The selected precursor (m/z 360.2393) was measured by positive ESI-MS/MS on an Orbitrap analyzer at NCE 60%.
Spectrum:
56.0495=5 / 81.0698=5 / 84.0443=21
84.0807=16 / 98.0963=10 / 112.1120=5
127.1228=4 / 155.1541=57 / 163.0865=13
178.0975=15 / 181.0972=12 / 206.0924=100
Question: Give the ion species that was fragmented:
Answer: [M+H]+
Question: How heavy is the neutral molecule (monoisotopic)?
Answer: 359.2321
Question: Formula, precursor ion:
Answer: C19H30N5O2+
Question: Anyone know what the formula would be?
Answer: C19H29N5O2
Question: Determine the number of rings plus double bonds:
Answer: 8
Question: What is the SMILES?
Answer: CCN1CCC2CCC(C1)N2C(=O)Nc1ccc(N2CCOCC2)cn1
